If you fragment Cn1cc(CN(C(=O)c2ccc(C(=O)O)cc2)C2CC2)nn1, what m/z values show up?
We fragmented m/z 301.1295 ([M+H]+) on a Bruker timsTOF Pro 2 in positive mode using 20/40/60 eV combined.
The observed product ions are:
(65.039, 4)
(68.050, 6) (C4H6N+)
(93.034, 4) (C6H5O+)
(121.029, 22) (C7H5O2+)
(149.024, 100) (C8H5O3+)
(188.071, 5) (C11H10NO2+)
(206.082, 5) (C11H12NO3+)
(301.131, 3) (C15H17N4O3+)
